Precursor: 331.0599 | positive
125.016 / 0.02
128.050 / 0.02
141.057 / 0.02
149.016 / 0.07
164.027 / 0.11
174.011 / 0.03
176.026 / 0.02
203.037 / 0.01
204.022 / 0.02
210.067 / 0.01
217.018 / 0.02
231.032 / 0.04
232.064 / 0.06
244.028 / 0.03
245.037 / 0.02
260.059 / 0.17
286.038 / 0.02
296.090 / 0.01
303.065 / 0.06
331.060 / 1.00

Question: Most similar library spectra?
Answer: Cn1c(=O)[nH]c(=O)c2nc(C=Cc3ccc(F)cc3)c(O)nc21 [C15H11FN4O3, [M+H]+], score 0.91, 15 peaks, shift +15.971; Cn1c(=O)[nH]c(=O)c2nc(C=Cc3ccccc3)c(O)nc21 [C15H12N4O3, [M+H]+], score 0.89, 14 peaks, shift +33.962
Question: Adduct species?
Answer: [M+H]+
Question: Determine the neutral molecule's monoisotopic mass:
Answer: 330.0520
Question: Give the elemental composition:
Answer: C15H11ClN4O3
Question: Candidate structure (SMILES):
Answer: Cn1c(=O)[nH]c(=O)c2nc(C=Cc3ccc(Cl)cc3)c(O)nc21
Question: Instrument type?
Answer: Bruker timsTOF Pro 2
Question: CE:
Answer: stepped 20/40/60 eV
Question: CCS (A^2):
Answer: 180.4
